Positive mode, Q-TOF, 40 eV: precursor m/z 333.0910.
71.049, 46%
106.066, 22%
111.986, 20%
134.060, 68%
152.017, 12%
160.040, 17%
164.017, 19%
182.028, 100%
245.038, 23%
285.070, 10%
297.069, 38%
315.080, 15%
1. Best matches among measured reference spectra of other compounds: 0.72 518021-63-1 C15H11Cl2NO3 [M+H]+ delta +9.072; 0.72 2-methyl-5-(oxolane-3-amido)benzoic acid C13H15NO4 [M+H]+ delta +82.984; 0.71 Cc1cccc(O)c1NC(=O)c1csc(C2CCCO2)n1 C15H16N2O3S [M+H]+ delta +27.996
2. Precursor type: [M+H]+
3. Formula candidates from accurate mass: C14H10F2N6O2 (+1.2 ppm), C16H16N2O4S (+1.9 ppm), C12H9F5N6 (+8.5 ppm), C11H20ClF2N2O3P (-9.3 ppm); 87 CHNOPSFCl formulas within 10 ppm
4. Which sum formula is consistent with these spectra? C16H16N2O4S
5. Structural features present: carboxylic acid; amide; benzene ring; thiazole
6. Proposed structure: Cc1ccc(NC(=O)c2csc(C3CCCO3)n2)c(C(=O)O)c1
